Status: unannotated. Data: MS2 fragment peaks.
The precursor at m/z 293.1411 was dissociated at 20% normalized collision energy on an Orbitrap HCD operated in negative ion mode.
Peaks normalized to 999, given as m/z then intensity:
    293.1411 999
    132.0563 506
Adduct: [M-H]-
Formula: C17H18N4O
Smiles: CC(CNC(=O)Nc1ccc2[nH]ncc2c1)c1ccccc1
